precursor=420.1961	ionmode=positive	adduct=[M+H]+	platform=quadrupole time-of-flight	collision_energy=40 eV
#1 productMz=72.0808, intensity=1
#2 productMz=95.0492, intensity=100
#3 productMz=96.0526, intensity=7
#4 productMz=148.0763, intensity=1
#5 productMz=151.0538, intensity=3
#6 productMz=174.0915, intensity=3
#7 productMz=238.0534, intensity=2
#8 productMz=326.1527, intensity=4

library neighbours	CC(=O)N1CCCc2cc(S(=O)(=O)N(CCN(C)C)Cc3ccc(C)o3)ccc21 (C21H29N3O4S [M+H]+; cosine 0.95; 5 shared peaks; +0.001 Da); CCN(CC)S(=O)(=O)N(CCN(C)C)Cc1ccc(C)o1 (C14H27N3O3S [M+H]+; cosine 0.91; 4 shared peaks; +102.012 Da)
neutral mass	419.1879
candidate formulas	C21H29N3O4S (+2.3 ppm), C13H28ClF2N7O4 (+6.9 ppm), C18H30F5NO2S (-7.0 ppm), C12H28F2N7O5P (+7.3 ppm), C26H29NO2S (-7.3 ppm); 117 CHNOPSFCl formulas within 10 ppm
formula	C21H29N3O4S
fragments	326.1527 C15H24N3O3S+, 174.0915 C11H12NO+, 151.0538 C4H11N2O2S+, 95.0492 C6H7O+
smiles	CC(=O)N1c2ccc(S(=O)(=O)N(CCN(C)C)Cc3ccc(C)o3)cc2CC1C
